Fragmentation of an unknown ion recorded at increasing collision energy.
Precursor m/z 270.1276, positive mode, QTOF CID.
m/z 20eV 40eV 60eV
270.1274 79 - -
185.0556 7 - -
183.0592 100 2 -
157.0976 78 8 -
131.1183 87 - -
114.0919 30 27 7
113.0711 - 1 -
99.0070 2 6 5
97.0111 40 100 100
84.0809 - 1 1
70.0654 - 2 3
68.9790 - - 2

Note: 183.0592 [C8H11N2OS+] is the top peak at low CE, replaced by 97.0111 [C5H5S+] once the energy is high.
1. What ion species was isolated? [M+H]+
2. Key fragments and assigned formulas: 183.0592 C8H11N2OS+, 157.0976 C7H13N2O2+, 131.1183 C6H15N2O+, 114.0919 C6H12NO+, 97.0111 C5H5S+
3. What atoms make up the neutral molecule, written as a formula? C12H19N3O2S
4. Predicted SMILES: O=C(NCCN1CCOCC1)NCc1cccs1
